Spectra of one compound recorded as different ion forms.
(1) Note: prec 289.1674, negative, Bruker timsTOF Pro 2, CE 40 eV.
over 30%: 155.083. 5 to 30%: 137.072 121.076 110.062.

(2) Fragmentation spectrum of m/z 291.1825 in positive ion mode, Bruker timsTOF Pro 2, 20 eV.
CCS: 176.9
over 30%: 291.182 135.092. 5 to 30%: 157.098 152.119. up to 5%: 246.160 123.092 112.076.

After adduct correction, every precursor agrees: 290.1747 from 289.1674 as [M-H]-, 290.1752 from 291.1825 as [M+H]+.
{"formula": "C15H22N4O2", "fragments": "from the [M+H]+ precursor, 157.098 C7H13N2O2+; 152.119 C8H14N3+; 135.092 C8H11N2+; 112.076 C6H10NO+", "smiles": "CC1CC(=O)NC(C(=O)NCc2[nH]nc3c2CCCC3)C1"}
